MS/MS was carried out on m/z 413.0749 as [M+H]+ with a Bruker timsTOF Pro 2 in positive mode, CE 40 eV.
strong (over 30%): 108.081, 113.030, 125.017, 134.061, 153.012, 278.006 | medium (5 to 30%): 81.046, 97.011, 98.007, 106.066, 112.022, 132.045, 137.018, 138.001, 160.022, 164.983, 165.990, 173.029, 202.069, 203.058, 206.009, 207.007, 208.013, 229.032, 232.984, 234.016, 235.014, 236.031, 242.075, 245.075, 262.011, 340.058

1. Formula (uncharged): C19H16N4O3S2
2. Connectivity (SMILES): c1(Cn2nc(-c3cccs3)oc2=O)csc(CC(=O)Nc2ccc(C)cc2)n1
